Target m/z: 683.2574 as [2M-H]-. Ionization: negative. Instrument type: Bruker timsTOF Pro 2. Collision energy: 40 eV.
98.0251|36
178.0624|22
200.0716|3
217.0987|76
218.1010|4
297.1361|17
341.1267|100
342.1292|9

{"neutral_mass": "342.1328", "formula": "C17H18N4O4", "precursor_ion": "C34H35N8O8-", "smiles": "Cc1ccc(N2CC(C(=O)Nc3ccn(CC(=O)O)n3)CC2=O)cc1"}
